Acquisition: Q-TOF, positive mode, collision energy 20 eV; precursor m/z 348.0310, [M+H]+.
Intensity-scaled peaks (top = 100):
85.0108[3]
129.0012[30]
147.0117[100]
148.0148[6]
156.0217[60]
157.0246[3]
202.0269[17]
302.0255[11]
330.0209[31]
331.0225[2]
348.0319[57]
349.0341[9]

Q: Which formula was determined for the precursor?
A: C13H15ClNO6S+
Q: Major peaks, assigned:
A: 330.0209 C13H13ClNO5S+; 302.0255 C12H13ClNO4S+; 202.0269 C8H9ClNO3+; 156.0217 C7H7ClNO+; 147.0117 C5H7O3S+; 129.0012 C5H5O2S+
Q: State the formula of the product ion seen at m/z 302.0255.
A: C12H13ClNO4S+
Q: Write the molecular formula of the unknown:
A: C13H14ClNO6S
Q: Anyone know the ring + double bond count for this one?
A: 7
Q: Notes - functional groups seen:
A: carboxylic acid; amide; sulfone; benzene ring; aryl chloride
Q: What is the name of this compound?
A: 2-[2-chloro-4-(1,1-dioxo-1lambda6-thiolane-3-amido)phenoxy]acetic acid
Q: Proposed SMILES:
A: O=S1(=O)CCC(C(=O)Nc2ccc(OCC(=O)O)c(Cl)c2)C1
